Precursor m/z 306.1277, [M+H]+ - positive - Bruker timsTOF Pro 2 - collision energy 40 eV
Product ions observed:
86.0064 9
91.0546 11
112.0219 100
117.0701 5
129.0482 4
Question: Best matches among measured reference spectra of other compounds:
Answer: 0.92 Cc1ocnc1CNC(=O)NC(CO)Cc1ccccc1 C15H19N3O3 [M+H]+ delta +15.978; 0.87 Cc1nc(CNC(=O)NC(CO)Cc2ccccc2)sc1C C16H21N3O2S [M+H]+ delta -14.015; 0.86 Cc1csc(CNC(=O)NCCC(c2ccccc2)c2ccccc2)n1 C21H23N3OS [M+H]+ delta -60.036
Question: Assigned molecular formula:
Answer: C15H19N3O2S
Question: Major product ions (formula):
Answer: 129.0482 C5H9N2S+, 117.0701 C9H9+, 112.0219 C5H6NS+, 91.0546 C7H7+, 86.0064 C3H4NS+
Question: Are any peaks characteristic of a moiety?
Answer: 91.0546 = benzyl/tropylium
Question: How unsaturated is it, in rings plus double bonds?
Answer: 8
Question: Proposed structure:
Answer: CC(NC(=O)NC(CO)Cc1ccccc1)c1nccs1
